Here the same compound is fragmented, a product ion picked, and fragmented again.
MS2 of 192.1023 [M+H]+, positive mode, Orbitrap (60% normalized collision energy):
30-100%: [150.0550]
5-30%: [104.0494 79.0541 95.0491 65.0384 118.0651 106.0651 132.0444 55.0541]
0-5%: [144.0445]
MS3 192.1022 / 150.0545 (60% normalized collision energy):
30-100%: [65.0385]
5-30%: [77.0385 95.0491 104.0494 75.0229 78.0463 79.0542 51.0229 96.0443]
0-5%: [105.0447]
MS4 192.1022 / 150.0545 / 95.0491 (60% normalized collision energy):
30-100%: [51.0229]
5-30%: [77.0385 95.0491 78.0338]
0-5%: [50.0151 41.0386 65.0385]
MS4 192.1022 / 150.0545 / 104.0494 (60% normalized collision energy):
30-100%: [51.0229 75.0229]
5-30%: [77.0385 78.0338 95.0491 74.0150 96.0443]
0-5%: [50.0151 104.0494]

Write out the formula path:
C11H14NO2+, minus C3H6 gives C8H8NO2+, minus C2HNO gives C6H7O+
C11H14NO2+, minus C3H6 gives C8H8NO2+, minus CH2O2 gives C7H6N+
1. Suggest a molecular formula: C11H13NO2
2. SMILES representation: O=C(O)c1cccc(N2CCCC2)c1
